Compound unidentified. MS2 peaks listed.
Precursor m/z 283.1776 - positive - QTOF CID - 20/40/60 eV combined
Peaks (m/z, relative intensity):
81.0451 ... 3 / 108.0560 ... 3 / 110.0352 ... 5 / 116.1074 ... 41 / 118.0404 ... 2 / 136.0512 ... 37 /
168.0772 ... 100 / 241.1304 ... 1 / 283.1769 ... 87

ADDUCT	[M+H]+
FORMULA	C13H22N4O3
SMILES	COCCn1ccc(NC(=O)N2CC(OC(C)C)C2)n1
